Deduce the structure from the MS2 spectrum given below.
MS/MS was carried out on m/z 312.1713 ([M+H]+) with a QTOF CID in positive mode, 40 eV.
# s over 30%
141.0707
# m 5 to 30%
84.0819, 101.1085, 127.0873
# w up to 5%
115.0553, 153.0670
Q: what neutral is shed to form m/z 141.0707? C7H13N3O2
Informative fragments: 84.0819 = tetrahydropyridinium (piperidine type)
Suggest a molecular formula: C18H21N3O2
From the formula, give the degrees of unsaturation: 10
Proposed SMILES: NC(=O)NC1CCN(C(=O)Cc2cccc3ccccc23)CC1
Title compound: {1-[2-(naphthalen-1-yl)acetyl]piperidin-4-yl}urea
